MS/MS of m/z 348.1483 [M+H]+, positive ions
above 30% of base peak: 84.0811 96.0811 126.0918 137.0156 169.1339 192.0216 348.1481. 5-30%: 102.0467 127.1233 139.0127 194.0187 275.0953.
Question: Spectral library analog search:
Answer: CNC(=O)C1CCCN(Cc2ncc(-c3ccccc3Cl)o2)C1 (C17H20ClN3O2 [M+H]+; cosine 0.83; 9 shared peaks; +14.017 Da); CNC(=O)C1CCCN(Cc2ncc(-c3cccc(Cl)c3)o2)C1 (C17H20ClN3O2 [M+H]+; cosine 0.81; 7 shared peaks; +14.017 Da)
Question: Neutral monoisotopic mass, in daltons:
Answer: 347.1401
Question: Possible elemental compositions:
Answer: C18H22ClN3O2 (+2.8 ppm), C9H26N5O5PS (+5.2 ppm), C11H21N7O4S (+9.9 ppm); 65 CHNOPSFCl formulas within 10 ppm
Question: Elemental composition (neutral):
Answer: C18H22ClN3O2
Question: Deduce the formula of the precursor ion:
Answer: C18H23ClN3O2+
Question: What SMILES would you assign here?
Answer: CC(=O)N(C)C1CCN(Cc2ncc(-c3ccccc3Cl)o2)CC1
Question: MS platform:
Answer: Bruker timsTOF Pro 2
Question: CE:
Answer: 20/40/60 eV combined
Question: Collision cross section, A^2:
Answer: 183.9
